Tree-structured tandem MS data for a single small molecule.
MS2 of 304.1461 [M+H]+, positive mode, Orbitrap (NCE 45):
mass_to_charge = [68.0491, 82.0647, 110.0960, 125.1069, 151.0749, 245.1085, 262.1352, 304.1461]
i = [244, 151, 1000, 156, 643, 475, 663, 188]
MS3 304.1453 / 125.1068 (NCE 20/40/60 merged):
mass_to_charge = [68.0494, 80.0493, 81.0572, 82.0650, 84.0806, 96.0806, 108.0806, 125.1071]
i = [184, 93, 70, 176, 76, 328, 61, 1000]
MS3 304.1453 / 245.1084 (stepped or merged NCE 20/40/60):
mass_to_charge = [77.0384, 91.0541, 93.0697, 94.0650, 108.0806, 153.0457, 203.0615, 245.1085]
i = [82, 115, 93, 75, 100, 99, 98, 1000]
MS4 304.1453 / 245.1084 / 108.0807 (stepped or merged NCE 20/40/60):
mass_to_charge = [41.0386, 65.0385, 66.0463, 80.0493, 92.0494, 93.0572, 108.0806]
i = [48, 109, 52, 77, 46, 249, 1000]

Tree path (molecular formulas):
C16H19FN3O2+, minus C9H6FNO2 gives C7H13N2+
C16H19FN3O2+, minus C2H5NO gives C14H14FN2O+, minus C7H4FNO gives C7H10N+
formula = C16H18FN3O2
smiles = CC(=O)N1CC2CC(C)N(c3nc4ccc(F)cc4o3)C2C1
name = 1-[1-(6-fluoro-1,3-benzoxazol-2-yl)-2-methyl-octahydropyrrolo[2,3-c]pyrrol-5-yl]ethan-1-one
